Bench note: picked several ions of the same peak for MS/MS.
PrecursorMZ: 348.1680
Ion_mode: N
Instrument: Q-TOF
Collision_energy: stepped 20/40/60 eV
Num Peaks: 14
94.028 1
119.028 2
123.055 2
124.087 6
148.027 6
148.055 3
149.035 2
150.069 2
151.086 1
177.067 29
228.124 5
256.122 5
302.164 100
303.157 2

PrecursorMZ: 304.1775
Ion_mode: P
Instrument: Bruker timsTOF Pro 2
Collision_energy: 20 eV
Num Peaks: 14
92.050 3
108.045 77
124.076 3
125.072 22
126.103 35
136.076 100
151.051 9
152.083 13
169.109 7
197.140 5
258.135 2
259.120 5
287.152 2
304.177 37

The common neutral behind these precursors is 303.1698 from 348.1680 as [M+HCOO]-, 303.1702 from 304.1775 as [M+H]+.
{"formula": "C15H21N5O2", "fragments": "from the [M+H]+ precursor, 152.083 C7H10N3O+; 136.076 C8H10NO+; 126.103 C6H12N3+; 125.072 C6H9N2O+; 108.045 C6H6NO+", "smiles": "CCCn1cc(NC(=O)NCc2cccnc2OCC)cn1"}
